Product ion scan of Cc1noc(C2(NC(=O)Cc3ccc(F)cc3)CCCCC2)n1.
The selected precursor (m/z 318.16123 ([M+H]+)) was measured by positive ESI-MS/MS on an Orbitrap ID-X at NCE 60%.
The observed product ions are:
+++ (>30%): m/z 98.09603 [C6H12N+]	109.04443 [C7H6F+]
++ (5-30%): m/z 81.06946 [C6H9+]	165.10215 [C9H13N2O+]
+ (<5%): m/z 56.04916	79.05380 [C6H7+]
